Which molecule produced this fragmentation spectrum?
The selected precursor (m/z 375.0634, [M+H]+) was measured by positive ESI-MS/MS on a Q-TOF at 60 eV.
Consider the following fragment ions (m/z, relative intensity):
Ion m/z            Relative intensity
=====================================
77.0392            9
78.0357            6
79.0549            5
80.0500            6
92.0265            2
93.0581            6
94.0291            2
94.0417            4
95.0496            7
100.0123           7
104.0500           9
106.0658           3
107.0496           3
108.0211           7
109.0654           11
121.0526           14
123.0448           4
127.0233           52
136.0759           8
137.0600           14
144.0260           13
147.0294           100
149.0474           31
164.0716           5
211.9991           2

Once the [M+H]+ adduct is accounted for, M = 375.0634 - 1.0073 = 374.0561 Da.
Elemental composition C15H13F3N2O4S (+3.5 ppm, RDBE 9), picked from 187 formulas within 10 ppm.
Here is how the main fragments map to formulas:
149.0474 C8H7NO2+, loss of C7H7F3NO2S
137.0600 C8H9O2+, loss of C7H5F3N2O2S
136.0759 C8H10NO+, loss of C7H4F3NO3S
121.0526 C7H7NO+, loss of C8H7F3NO3S
108.0211 C6H4O2+, loss of C9H10F3N2O2S
95.0496 C6H7O+, loss of C9H7F3N2O3S
80.0500 C5H6N+, loss of C10H8F3NO4S
Fragment-to-structure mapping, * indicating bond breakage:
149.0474 *Oc1ccc2c(c1)N(*)CCO2
137.0600 *COc1ccc(OC)cc1*
136.0759 *c1ccc2c(c1)N(*)CCO2
80.0500 *c1ccc(*)nc1
Identified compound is 6-methoxy-4-{[6-(trifluoromethyl)pyridin-3-yl]sulfonyl}-3,4-dihydro-2H-1,4-benzoxazine; C15H13F3N2O4S; COc1ccc2c(c1)N(S(=O)(=O)c1ccc(C(F)(F)F)nc1)CCO2
